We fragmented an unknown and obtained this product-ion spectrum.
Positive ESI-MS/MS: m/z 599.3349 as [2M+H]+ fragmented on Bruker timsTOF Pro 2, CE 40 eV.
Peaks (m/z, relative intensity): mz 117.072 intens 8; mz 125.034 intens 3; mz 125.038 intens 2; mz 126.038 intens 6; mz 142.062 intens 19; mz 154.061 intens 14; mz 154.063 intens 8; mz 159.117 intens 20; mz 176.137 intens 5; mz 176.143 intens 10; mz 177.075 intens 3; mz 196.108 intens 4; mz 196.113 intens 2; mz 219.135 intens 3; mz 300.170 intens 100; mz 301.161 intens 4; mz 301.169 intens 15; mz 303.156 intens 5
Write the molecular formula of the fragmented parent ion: C34H43N6O4+
Calculated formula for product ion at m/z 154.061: C6H8N3O2+
Molecular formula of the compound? C17H21N3O2
How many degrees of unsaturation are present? 9
Q: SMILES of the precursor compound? Cc1[nH]c(=O)[nH]c1C(=O)N1CC(C)(C)CC1c1ccccc1
